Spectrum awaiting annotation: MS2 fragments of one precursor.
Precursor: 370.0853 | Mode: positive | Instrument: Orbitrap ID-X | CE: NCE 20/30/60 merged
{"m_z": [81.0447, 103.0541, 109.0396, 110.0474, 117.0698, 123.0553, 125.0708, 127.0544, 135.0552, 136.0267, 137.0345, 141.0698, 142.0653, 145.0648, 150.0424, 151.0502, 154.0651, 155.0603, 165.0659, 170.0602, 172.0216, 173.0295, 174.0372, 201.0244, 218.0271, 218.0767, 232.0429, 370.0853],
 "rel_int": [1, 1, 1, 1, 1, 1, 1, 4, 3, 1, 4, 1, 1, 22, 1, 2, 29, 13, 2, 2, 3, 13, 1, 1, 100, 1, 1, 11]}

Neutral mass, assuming [M+H]+: 370.0853 - 1.0073 = 369.0780 Da.
65 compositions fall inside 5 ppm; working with C18H15N3O4S (-0.8 ppm; RDBE 13).
MS2 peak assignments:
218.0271 C11H8NO2S+, loss of C7H8N2O2
173.0295 C10H7NS+, loss of C8H9N2O4
172.0216 C10H6NS+, loss of C8H10N2O4
154.0651 C11H8N+, loss of C7H8N2O4S
137.0345 C6H5N2O2+, loss of C12H11NO2S
135.0552 C7H7N2O+, loss of C11H9NO3S
127.0544 C10H7+, loss of C8H9N3O4S
Cleaved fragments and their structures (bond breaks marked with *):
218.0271 *CN1c2cccc3cccc(c23)S1(=O)=O
137.0345 *Oc1ncccc1NC(*)=O
135.0552 *CC(=O)Nc1cccnc1*
127.0544 *c1cccc2cccc(*)c12
Final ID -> COc1ncccc1NC(=O)CN1c2cccc3cccc(c23)S1(=O)=O | C18H15N3O4S
